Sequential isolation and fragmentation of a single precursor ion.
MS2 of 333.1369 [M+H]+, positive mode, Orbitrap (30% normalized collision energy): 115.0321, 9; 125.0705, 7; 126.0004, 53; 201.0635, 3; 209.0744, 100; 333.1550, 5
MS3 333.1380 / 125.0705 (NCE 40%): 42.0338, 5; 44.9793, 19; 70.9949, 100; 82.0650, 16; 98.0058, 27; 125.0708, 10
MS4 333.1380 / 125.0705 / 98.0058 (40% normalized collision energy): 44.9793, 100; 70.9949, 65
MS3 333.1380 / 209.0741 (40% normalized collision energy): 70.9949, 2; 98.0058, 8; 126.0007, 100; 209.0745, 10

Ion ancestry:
C16H21N4O2S+, minus C10H12N2OS gives C6H9N2O+
C16H21N4O2S+, minus C6H8N2O gives C10H13N2OS+
- From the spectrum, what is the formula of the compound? C16H20N4O2S
- Any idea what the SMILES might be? Cc1cc(C)nc(OC2CCCN(C(=O)c3scnc3C)C2)n1
